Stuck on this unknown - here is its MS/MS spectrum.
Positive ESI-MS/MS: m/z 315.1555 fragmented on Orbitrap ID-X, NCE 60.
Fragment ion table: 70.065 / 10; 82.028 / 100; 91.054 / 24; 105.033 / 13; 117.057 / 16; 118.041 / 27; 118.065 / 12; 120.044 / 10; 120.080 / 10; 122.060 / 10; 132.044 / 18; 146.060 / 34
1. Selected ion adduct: [M+H]+
2. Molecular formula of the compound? C15H18N6O2
3. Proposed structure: Cn1nncc1C(=O)N1CCN(c2ccc(C(N)=O)cc2)CC1
